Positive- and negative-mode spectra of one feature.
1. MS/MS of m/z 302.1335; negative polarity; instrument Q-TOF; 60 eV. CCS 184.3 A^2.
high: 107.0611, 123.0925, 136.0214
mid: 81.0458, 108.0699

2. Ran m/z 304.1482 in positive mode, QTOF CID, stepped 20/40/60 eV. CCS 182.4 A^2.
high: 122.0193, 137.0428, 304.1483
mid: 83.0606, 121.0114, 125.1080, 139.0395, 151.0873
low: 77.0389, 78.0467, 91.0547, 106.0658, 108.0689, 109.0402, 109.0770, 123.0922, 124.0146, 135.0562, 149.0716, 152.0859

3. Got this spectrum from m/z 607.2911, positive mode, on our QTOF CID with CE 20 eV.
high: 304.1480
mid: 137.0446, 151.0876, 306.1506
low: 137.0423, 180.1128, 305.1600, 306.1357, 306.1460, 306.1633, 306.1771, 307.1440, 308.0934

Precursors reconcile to 303.1408 from 302.1335 as [M-H]-, 303.1409 from 304.1482 as [M+H]+, 303.1419 from 607.2911 as [2M+H]+.
{"formula": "C16H21N3OS", "fragments": "from the [M+H]+ precursor, 151.0873 C8H11N2O+; 137.0428 C8H9S+; 122.0193 C7H6S+; 121.0114 C7H5S+; 83.0606 C4H7N2+", "smiles": "C(=O)(NCc1ccc(SC)cc1)c1c(C)n[nH]c1C(C)C"}
